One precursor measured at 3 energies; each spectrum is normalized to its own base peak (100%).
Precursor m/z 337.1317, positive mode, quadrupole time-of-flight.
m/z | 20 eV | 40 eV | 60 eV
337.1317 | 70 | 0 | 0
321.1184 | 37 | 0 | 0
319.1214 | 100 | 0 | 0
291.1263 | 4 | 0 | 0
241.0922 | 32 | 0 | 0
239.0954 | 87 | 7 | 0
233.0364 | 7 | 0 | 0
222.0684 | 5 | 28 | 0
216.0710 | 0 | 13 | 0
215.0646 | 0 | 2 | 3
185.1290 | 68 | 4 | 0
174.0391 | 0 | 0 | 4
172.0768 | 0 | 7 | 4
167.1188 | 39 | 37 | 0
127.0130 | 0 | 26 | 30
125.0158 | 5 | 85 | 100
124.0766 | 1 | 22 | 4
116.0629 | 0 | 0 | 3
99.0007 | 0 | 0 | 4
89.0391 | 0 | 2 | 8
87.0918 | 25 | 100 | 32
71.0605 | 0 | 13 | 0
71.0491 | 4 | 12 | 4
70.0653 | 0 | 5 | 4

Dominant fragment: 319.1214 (C17H20ClN2O2+) at low energy, 125.0158 (C7H6Cl+) at high energy.
{"adduct": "[M+H]+", "fragments": "319.1214 C17H20ClN2O2+, 239.0954 C12H16ClN2O+, 222.0684 C12H13ClNO+, 185.1290 C9H17N2O2+, 167.1188 C9H15N2O+, 125.0158 C7H6Cl+, 124.0766 C7H10NO+, 87.0918 C4H11N2+", "formula": "C17H21ClN2O3", "smiles": "O=C(Cc1ccc(Cl)cc1)N1CCN(C(=O)C2(O)CCC2)CC1", "name": "2-(4-chlorophenyl)-1-[4-(1-hydroxycyclobutanecarbonyl)piperazin-1-yl]ethan-1-one"}
